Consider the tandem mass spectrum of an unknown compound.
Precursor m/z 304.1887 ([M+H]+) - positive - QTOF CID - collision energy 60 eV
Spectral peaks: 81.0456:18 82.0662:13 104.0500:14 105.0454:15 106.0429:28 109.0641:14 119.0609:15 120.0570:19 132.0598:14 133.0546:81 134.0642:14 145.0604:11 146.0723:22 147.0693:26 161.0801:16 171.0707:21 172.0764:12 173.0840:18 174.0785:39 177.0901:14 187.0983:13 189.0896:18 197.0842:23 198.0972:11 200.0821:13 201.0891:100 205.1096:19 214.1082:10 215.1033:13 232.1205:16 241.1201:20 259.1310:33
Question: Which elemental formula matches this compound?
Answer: C14H21N7O
Question: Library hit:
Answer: (3R,5R)-5-[(dimethylamino)methyl]-1-{6-[(1H-pyrazol-4-yl)amino]pyrimidin-4-yl}pyrrolidin-3-ol
Question: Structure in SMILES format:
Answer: CN(C)CC1CC(O)CN1c1cc(Nc2cn[nH]c2)ncn1
